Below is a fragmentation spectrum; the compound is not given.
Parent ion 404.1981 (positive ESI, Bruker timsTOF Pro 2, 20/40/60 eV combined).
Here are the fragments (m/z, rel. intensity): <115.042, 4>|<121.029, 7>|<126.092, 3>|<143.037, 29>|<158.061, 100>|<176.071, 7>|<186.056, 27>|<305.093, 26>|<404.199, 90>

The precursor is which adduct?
[M+H]+
Deduce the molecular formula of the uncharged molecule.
C24H25N3O3
Structure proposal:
c1(OC)nc(C(=O)Nc2ccc(C(=O)N3CCCCCC3)cc2)cc2ccccc12
Can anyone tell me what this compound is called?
N-[4-(azepane-1-carbonyl)phenyl]-1-methoxyisoquinoline-3-carboxamide
